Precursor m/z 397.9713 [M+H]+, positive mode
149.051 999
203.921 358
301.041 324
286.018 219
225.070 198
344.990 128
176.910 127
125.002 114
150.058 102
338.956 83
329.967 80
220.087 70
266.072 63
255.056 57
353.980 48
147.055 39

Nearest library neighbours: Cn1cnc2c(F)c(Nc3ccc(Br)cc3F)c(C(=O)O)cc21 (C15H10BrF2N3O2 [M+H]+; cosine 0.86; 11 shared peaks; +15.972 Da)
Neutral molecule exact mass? 396.9629
What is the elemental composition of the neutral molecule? C15H10BrClFN3O2
Can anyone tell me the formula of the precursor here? C15H11BrClFN3O2+
Superclass/class: Benzenoids > Benzene and substituted derivatives > Benzoic acids and derivatives
2D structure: Cn1cnc2c(F)c(Nc3ccc(Br)cc3Cl)c(C(=O)O)cc21
Instrument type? Orbitrap ID-X
Energy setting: 60% (normalized)
